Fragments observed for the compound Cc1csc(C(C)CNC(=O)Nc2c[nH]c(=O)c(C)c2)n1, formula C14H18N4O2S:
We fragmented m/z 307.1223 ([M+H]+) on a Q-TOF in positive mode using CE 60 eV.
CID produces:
>30%: 113.0300 [C5H7NS+], 126.0381 [C6H8NS+], 128.0535 [C6H10NS+], 133.0403 [C7H5N2O+], 140.0534 [C7H10NS+] | 5-30%: 105.0454 [C6H5N2+], 112.0223 [C5H6NS+], 127.0452 [C6H9NS+]
CCS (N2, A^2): 174.5
